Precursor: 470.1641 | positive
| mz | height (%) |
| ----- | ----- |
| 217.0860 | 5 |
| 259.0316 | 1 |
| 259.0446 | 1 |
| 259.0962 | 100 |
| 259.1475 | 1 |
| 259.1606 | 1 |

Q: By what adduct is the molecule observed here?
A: [M+H]+
Q: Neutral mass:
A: 469.1559
Q: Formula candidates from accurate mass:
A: C25H27NO6S (+2.0 ppm), C17H31F4NO5S2 (-2.5 ppm), C23H24FN5O3S (-3.3 ppm); 138 CHNOPSFCl formulas within 5 ppm
Q: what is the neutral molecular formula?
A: C25H27NO6S
Q: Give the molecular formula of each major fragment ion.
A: 259.0962 C15H15O4+; 217.0860 C13H13O3+
Q: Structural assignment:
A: S(Cc1ccccc1)CC(NC(=O)CCc1c(C)c2ccc(OC)c(C)c2oc1=O)C(=O)O
Q: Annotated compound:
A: EiM07-20368
Q: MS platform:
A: Orbitrap ID-X
Q: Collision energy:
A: 20% (normalized)
